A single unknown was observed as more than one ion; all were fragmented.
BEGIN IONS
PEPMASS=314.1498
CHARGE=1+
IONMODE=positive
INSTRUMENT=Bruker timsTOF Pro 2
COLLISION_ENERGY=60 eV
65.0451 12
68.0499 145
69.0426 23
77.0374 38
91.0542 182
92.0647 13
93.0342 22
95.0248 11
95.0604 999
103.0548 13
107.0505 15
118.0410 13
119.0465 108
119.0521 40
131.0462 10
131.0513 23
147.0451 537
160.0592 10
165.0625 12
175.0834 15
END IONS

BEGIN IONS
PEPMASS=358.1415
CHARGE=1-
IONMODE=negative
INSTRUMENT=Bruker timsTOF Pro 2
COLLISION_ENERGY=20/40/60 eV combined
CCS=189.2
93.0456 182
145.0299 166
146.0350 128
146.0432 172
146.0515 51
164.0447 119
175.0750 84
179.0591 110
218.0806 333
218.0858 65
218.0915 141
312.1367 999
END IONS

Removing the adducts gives 313.1425 from 314.1498 as [M+H]+; 313.1433 from 358.1415 as [M+HCOO]-.
- Give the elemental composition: C17H19N3O3
- What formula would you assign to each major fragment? from the [M+HCOO]- precursor, 312.1367 C17H18N3O3-, 146.0350 C7H4N3O-, 145.0299 C9H5O2-, 93.0456 C5H5N2-
- Output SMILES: c1n[nH]cc1C(C)NC(=O)C1=Cc2cc(OCC)ccc2OC1
